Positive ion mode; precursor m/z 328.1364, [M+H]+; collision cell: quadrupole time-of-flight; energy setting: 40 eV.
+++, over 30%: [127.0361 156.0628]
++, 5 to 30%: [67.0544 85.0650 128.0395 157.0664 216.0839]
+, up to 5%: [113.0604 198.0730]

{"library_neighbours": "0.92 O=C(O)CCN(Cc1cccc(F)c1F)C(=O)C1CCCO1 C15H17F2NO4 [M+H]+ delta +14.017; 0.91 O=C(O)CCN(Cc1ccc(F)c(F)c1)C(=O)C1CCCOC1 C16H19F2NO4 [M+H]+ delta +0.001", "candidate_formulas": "C16H19F2NO4 (+2.8 ppm), C9H22N5O6P (-5.0 ppm), C13H23F2NO4S (-7.5 ppm), C15H17N7S (+7.7 ppm), C22H17NO2 (+9.8 ppm); 46 CHNOPSFCl formulas within 10 ppm", "formula": "C16H19F2NO4", "smiles": "O=C(O)CCN(Cc1cccc(F)c1F)C(=O)C1CCCOC1", "name": "3-{N-[(2,3-difluorophenyl)methyl]-1-(oxan-3-yl)formamido}propanoic acid"}
